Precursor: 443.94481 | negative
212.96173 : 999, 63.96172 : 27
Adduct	[M-H]-
Formula	C16H10Cl2FN3O3S2
Smiles	O=C(Nc1nnc(S(=O)(=O)Cc2ccccc2F)s1)c1ccc(Cl)cc1Cl
Instrument	Orbitrap ID-X
Collision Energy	45% (normalized)
